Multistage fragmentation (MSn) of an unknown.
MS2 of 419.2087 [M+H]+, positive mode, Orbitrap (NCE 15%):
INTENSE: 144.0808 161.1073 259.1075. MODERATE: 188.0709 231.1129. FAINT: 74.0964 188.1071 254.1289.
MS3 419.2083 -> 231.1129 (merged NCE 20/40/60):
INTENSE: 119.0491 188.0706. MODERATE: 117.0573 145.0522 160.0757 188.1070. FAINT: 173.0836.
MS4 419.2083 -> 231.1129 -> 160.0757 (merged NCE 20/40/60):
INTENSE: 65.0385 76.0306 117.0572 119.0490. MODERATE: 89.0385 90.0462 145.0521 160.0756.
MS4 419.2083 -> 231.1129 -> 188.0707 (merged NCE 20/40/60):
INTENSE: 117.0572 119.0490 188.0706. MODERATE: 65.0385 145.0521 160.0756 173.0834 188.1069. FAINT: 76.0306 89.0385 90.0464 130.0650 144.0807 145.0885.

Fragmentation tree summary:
C24H27N4O3+ -(C11H12N2O)-> C13H15N2O2+ -(C3H5NO)-> C10H10NO+
C24H27N4O3+ -(C11H12N2O)-> C13H15N2O2+ -(C2H5N)-> C11H10NO2+
1. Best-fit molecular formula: C24H26N4O3
2. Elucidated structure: COc1ccc2c(c1)cc(C(=O)NC(C)C(=O)NCCc1c[nH]c3ccccc13)n2C
